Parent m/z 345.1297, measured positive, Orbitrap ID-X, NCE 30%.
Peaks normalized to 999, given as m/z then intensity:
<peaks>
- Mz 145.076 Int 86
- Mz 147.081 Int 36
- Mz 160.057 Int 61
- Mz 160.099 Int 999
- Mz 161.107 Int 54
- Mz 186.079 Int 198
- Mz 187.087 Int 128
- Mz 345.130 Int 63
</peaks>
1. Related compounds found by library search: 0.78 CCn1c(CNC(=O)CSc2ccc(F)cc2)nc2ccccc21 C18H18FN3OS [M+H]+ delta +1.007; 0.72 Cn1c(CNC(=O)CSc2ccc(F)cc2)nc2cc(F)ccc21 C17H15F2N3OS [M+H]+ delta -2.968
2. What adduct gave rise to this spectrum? [M]+
3. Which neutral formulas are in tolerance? C13H29ClNO3PS (+2.4 ppm), C18H17F2N3O2 (+4.0 ppm), C20H24ClNS (-4.5 ppm); 33 CHNOPSFCl formulas within 5 ppm
4. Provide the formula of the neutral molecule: C18H17F2N3O2
5. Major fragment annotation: 187.087 C11H11N2O+; 186.079 C11H10N2O+; 161.107 C10H13N2+; 160.099 C10H12N2+; 160.057 C7H8F2NO+; 145.076 C9H9N2+
6. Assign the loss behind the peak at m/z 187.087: C7H6F2NO
7. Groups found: urea, benzene ring, indole
8. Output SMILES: CCn1cc(NC(=O)Nc2ccc(OC(F)F)cc2)c2ccccc21
